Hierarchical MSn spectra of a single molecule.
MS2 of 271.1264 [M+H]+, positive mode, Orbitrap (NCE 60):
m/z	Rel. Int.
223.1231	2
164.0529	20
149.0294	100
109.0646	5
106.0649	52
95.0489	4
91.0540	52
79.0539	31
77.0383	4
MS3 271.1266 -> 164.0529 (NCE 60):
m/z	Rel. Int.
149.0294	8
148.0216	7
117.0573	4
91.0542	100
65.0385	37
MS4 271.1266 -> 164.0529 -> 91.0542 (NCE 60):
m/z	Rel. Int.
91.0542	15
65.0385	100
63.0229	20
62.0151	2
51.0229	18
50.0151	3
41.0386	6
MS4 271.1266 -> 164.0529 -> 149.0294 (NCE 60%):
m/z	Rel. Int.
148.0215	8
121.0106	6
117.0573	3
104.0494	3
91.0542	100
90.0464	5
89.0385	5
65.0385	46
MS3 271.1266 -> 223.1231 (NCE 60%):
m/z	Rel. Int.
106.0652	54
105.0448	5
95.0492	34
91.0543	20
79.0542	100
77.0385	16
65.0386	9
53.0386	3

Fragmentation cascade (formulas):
C16H19N2S+ -(C7H9N)-> C9H10NS+ -(C2H3NS)-> C7H7+
C16H19N2S+ -(C7H9N)-> C9H10NS+ -(CH3)-> C8H7NS+
C16H19N2S+ -(CH4S)-> C15H15N2+
- From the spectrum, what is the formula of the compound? C16H18N2S
- Structure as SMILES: CSC(=Nc1ccc(C)cc1)Nc1ccc(C)cc1
